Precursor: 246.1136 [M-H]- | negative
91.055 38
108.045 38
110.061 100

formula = C14H17NO3
fragments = 110.061 C6H8NO-, 108.045 C6H6NO-, 91.055 C7H7-
smiles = Cc1ccc(C(=O)N2CCCCC2C(=O)O)cc1
name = 1-(4-METHYLBENZOYL)PIPERIDINE-2-CARBOXYLIC ACID
instrument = Orbitrap ID-X
collision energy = 60% (normalized)
